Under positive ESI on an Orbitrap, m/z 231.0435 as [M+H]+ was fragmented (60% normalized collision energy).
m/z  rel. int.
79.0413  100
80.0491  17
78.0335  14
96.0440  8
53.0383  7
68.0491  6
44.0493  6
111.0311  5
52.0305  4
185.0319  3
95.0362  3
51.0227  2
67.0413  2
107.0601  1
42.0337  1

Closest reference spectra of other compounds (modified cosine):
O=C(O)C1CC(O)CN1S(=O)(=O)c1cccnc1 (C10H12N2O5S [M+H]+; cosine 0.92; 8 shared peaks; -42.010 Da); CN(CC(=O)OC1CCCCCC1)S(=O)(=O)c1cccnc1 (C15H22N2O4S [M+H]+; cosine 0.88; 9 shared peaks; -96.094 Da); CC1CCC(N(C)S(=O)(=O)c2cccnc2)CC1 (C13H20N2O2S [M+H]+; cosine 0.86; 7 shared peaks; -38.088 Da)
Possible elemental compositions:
C8H10N2O4S (+0.4 ppm), C11H7ClN4 (+1.3 ppm), C16H6O2 (-2.4 ppm), C9H3FN6O (+4.3 ppm); 14 CHNOPSFCl formulas within 5 ppm
Composition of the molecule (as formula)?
C8H10N2O4S
Elemental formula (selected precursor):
C8H11N2O4S+
Fragment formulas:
80.0491 C5H6N+; 79.0413 C5H5N+; 78.0335 C5H4N+
Name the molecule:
2-(N-methylpyridine-3-sulfonamido)acetic acid
What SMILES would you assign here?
CN(CC(=O)O)S(=O)(=O)c1cccnc1
